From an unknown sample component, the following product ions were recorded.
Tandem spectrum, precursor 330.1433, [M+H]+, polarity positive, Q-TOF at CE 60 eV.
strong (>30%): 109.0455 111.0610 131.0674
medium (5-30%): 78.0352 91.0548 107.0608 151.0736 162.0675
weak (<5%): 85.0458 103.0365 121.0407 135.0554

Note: [M+H]+ assumed; M = 330.1433 - 1.0073 = 329.1360 Da.
Of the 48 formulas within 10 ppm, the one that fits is C15H18F3N3O2 (+2.8 ppm, RDBE 7).
Key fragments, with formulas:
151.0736 C7H10F3+, loss of C8H9N3O2
135.0554 C7H7N2O+, loss of C8H12F3NO
131.0674 C7H9F2+, loss of C8H10FN3O2
107.0608 C6H7N2+, loss of C9H12F3NO2
103.0365 C5H5F2+, loss of C10H14FN3O2
85.0458 C5H6F+, loss of C10H13F2N3O2
Pretty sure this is CNC(=O)c1ccc(C(=O)NC2CCC(C(F)(F)F)CC2)cn1 - formula checks out as C15H18F3N3O2.
